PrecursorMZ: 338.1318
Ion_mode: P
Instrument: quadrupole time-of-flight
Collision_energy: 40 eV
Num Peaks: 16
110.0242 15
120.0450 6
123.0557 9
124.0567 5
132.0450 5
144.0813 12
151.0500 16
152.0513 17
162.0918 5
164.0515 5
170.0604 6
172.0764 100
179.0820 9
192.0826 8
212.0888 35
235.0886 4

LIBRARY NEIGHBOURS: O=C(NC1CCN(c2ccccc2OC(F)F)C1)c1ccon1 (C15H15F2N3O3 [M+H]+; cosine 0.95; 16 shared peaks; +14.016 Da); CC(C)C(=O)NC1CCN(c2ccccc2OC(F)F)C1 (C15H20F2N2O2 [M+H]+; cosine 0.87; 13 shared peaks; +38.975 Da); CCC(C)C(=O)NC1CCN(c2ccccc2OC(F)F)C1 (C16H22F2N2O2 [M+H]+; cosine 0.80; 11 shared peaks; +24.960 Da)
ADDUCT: [M+H]+
FORMULA: C16H17F2N3O3
SMILES: Cc1cc(C(=O)NC2CCN(c3ccccc3OC(F)F)C2)no1
